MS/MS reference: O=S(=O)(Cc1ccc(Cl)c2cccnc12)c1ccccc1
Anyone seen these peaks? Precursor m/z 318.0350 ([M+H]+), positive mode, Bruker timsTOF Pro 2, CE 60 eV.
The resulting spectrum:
(114.0470, 8) | (140.0501, 8) [C10H6N+] | (141.0580, 100) [C10H7N+] | (150.0116, 3) | (176.0268, 36) [C10H7ClN+]
Ion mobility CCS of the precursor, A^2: 165.6
